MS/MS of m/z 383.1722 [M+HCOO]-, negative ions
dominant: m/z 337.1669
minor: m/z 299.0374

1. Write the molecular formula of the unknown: C19H22N4O2
2. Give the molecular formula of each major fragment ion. 337.1669 C19H21N4O2-
3. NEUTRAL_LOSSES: CH2O2 (formic acid from the adduct) to 337.1669
4. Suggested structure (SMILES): c1(CC(CO)NC(=O)C2CCc3nccn3C2)c[nH]c2ccccc12
5. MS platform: Orbitrap ID-X
6. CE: NCE 15
